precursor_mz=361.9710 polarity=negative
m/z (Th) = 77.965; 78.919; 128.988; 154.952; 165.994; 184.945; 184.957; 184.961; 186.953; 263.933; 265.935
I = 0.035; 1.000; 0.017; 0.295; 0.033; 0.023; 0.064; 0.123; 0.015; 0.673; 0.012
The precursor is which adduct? [M-H]-
Which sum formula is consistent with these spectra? C12H14BrNO5S
Notable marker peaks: 78.919 = bromide
Annotated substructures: carboxylic acid; methoxy; sulfonamide; benzene ring; aryl bromide
Please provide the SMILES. COc1ccc(Br)cc1S(=O)(=O)NC1CC(C(=O)O)C1
Compound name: 3-(5-bromo-2-methoxybenzenesulfonamido)cyclobutane-1-carboxylic acid
MS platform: Bruker timsTOF Pro 2
CE: 40 eV
Collision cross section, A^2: 170.3
